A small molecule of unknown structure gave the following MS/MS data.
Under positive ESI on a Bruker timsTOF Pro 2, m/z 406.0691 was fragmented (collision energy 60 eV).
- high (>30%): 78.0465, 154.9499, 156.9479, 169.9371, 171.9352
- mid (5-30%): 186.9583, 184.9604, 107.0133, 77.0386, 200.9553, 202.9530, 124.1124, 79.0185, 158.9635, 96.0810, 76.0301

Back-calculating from [M+H]+, 406.0691 - 1.0073 yields a neutral mass of 405.0618 Da.
Allowing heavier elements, C16H24BrNO4S fits at +2.2 ppm (RDBE 5).
Key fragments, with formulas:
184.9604 C7H6BrO+, loss of C9H19NO3S
169.9371 C6H3BrO+, loss of C10H22NO3S
154.9499 C6H4Br+, loss of C10H21NO4S
78.0465 C6H6+, loss of C10H19BrNO4S
77.0386 C6H5+, loss of C10H20BrNO4S; phenyl
Fragment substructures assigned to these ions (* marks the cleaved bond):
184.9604 *c1ccc(OC)c(Br)c1
169.9371 *Oc1ccc(*)cc1Br
154.9499 *c1ccc(*)c(Br)c1
Hence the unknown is COc1ccc(S(=O)(=O)N2CCC(C(C)(C)C)C(O)C2)cc1Br, corresponding to C16H24BrNO4S.
